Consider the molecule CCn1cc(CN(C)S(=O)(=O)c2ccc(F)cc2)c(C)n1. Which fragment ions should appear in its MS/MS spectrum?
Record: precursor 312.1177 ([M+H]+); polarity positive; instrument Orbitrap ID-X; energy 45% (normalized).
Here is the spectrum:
+++, >30%	158.9907, 124.0991, 123.0913
++, 5-30%	123.0349, 95.0600, 109.0756, 202.0330, 152.1179
